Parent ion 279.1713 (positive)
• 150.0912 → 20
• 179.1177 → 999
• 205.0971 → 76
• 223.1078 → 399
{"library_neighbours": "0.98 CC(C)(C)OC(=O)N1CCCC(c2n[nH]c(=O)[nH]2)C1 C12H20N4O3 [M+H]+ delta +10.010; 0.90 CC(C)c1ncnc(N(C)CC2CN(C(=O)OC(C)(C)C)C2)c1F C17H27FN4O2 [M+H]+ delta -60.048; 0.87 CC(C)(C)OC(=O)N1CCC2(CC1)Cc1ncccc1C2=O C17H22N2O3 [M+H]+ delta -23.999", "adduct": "[M+H]+", "neutral_mass": "278.1630", "formula": "C15H22N2O3", "neutral_losses": "C4H8 (butene) to 223.1078, C5H8O2 (a Boc group, as isobutene + CO2) to 179.1177", "smiles": "CC(C)(C)OC(=O)N1CCCC(c2cccc(=O)[nH]2)C1", "instrument": "Orbitrap ID-X", "collision_energy": "20% (normalized)"}
